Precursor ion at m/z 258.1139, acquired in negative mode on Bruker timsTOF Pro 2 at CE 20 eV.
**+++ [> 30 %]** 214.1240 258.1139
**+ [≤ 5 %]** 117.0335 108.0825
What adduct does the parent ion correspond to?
[M-H]-
What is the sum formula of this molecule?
C15H17NO3
Which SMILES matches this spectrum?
O=C(O)C1CCCN(Cc2cc3ccccc3o2)C1
